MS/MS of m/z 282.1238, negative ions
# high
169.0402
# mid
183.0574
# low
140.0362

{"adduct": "[M-H]-", "candidate_formulas": "C16H17N3O2 (-3.5 ppm), C8H19ClFN7O (-4.5 ppm), C12H13N9 (+6.0 ppm); 21 CHNOPSFCl formulas within 10 ppm", "formula": "C16H17N3O2", "name": "2-(4-cyano-1-oxo-1,2-dihydroisoquinolin-2-yl)-N-(2-methylpropyl)acetamide", "smiles": "CC(C)CNC(=O)Cn1cc(C#N)c2ccccc2c1=O", "instrument": "Bruker timsTOF Pro 2", "collision_energy": "40 eV", "ccs": "161.0"}
